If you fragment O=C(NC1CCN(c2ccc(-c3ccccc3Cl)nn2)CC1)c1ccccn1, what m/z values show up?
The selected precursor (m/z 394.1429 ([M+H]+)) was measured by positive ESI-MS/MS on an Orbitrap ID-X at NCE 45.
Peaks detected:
m/z  Height
124.0391  2
191.0371  4
218.0480  100
244.0638  13
272.0952  66
315.1008  9
394.1425  16
